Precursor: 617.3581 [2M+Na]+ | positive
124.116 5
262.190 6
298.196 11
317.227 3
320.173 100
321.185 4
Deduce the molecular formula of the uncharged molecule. C18H23N3O. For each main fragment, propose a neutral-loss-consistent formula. 320.173 C18H23N3NaO+. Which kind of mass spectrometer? Bruker timsTOF Pro 2. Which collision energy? 40 eV. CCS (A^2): 252.9.
